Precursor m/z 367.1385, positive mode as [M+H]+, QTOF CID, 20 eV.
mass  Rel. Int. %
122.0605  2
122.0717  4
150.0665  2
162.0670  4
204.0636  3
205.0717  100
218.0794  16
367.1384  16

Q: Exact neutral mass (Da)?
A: 366.1304
Q: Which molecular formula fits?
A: C17H17F3N4O2
Q: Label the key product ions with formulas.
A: 218.0794 C10H11F3NO+, 122.0717 C6H8N3+
Q: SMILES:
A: Cc1ccc(NCc2cc(-c3cnn(C)c3)no2)c(OCC(F)(F)F)c1
